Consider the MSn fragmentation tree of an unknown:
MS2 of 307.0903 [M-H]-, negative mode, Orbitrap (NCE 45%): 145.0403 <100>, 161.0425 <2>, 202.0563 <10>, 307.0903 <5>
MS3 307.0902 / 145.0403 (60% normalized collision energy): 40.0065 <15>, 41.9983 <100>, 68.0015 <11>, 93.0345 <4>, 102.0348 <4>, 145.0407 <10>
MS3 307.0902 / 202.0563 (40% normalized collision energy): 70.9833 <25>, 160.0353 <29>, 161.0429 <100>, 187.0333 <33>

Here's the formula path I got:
C18H15N2OS-, minus C7H5O gives C11H10N2S-
Formula	C18H16N2OS
Smiles	Cc1ccc(-c2csc(NC(=O)c3ccccc3)n2)c(C)c1
Name	INH1
